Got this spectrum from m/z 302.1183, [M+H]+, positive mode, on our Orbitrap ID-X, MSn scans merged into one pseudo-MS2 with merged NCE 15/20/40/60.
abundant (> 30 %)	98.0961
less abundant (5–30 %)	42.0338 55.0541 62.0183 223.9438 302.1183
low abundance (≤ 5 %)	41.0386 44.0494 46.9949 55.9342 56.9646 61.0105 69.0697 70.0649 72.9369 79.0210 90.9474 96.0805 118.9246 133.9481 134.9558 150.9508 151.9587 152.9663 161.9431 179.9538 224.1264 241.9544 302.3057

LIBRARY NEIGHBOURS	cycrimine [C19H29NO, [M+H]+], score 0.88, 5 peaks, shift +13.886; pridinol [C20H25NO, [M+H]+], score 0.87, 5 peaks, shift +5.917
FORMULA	C13H15N7S
FRAGMENTS	98.0961 C6H12N+; 55.0541 C4H7+; 42.0338 C2H4N+
SMILES	c1cnc(-c2nn3c(CN4CCCCC4)nnc3s2)cn1
